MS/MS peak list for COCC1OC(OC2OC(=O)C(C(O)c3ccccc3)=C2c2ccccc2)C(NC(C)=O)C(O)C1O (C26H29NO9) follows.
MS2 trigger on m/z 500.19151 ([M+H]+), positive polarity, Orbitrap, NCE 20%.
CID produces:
265.08634: 3% (C17H13O3+) | 249.09150: 10% (C17H13O2+) | 221.09667: 4% (C16H13O+) | 219.08108: 4% (C16H11O+) | 218.10288: 59% (C9H16NO5+) | 200.09209: 100% (C9H14NO4+) | 182.08168: 16% (C9H12NO3+) | 158.08150: 4% (C7H12NO3+) | 141.05490: 6% (C7H9O3+) | 140.07089: 5% (C7H10NO2+) | 126.05510: 8% (C6H8NO2+)
